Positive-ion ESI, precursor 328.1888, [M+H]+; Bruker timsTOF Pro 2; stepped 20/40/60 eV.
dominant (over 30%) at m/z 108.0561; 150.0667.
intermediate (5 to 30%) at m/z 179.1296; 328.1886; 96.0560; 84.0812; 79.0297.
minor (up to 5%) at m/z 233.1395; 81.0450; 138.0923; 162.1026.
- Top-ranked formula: C16H21N7O
- Compound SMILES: O=C(CCNc1ncccn1)N1CCC(Nc2cccnn2)CC1
- Putative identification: 1-{4-[(pyridazin-3-yl)amino]piperidin-1-yl}-3-[(pyrimidin-2-yl)amino]propan-1-one
